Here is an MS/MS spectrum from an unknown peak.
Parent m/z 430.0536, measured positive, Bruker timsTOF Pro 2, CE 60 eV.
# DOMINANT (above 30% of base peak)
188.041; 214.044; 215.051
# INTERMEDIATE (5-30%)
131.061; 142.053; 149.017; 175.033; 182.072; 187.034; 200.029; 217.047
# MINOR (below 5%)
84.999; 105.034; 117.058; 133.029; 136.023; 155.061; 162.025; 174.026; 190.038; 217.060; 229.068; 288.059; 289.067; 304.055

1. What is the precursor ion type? [M+H]+
2. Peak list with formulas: 214.044 C11H8N3S+
3. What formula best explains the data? C19H15N3O5S2
4. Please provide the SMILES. COc1ccc(C(=O)O)cc1S(=O)(=O)Nc1ccc(-c2cn3ccsc3n2)cc1
5. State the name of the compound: 3-[(4-{imidazo[2,1-b][1,3]thiazol-6-yl}phenyl)sulfamoyl]-4-methoxybenzoic acid
